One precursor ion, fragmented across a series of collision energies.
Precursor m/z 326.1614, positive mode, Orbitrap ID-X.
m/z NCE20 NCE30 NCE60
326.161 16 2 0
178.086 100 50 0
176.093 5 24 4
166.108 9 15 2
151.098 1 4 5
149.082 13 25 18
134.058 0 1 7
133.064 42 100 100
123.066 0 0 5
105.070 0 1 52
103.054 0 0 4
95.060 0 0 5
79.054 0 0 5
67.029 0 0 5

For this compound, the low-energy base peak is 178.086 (C10H12NO2+) and the high-energy base peak is 133.064 (C9H9O+).
adduct	[M+H]+
fragments	178.086 C10H12NO2+, 176.093 C8H10N5+, 166.108 C7H12N5+, 149.082 C7H9N4+, 133.064 C9H9O+, 105.070 C8H9+
formula	C17H19N5O2
smiles	CCc1nn(C)c2n[nH]c(NC(=O)C3CCc4cccc(O)c43)c12
